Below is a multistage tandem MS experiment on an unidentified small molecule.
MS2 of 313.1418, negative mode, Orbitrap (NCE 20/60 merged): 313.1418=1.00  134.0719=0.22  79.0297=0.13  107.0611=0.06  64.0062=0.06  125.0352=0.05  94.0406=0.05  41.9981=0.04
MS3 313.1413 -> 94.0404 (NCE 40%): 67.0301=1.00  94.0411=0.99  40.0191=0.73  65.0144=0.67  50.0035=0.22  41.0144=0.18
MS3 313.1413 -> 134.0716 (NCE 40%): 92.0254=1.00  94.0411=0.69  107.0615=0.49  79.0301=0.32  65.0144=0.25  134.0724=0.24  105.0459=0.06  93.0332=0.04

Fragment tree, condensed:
C15H17N6O2- -(C11H13N3O2)-> C4H4N3-
C15H17N6O2- -(C8H9N3O2)-> C7H8N3-
ADDUCT	[M-H]-
FORMULA	C15H18N6O2
SMILES	Cn1c(=O)cc(N2CC3CN(c4ccncn4)CC3C2)[nH]c1=O
